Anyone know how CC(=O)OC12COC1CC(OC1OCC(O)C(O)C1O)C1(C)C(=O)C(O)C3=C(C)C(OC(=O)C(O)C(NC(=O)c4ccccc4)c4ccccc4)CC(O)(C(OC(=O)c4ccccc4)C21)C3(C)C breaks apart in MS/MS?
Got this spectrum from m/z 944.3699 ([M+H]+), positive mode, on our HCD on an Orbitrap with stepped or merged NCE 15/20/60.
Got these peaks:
```text
x 77.0387, RelativeIntensity 3, ion C6H5+;
x 79.0542, RelativeIntensity 4, ion C6H7+;
x 91.0542, RelativeIntensity 10, ion C7H7+;
x 95.0492, RelativeIntensity 11, ion C6H7O+;
x 105.0335, RelativeIntensity 50, ion C7H5O+;
x 105.0701, RelativeIntensity 2;
x 122.0597, RelativeIntensity 33, ion C7H8NO+;
x 240.1019, RelativeIntensity 7, ion C15H14NO2+;
x 268.0970, RelativeIntensity 3, ion C16H14NO3+;
x 269.0809, RelativeIntensity 2, ion C16H13O4+;
x 281.1540, RelativeIntensity 3;
x 286.1076, RelativeIntensity 100, ion C16H16NO4+;
x 309.1488, RelativeIntensity 3;
x 327.1593, RelativeIntensity 5;
x 345.1700, RelativeIntensity 2;
x 509.2174, RelativeIntensity 4
```
